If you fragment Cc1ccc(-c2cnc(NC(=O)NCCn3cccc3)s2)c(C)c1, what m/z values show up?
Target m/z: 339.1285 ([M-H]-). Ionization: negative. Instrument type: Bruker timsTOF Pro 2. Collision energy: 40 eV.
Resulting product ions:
M/Z RA
169.077 0.23
176.055 0.08
203.064 1.00
204.059 0.03
Ion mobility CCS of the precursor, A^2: 214.8
